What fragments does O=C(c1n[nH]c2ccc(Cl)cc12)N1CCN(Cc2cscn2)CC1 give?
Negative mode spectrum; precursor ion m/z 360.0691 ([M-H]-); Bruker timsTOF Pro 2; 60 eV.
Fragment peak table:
115.0300 | 0.09; 116.0378 | 0.07; 121.9930 | 0.29; 148.9907 | 0.04; 149.9879 | 0.83; 151.0074 | 1.00; 164.0146 | 0.05; 176.0015 | 0.03; 177.0233 | 0.10; 177.9939 | 0.13; 179.0032 | 0.03; 206.0131 | 0.31; 218.0129 | 0.03; 226.0859 | 0.09; 261.0551 | 0.21; 263.0712 | 0.58
CCS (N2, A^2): 190.3
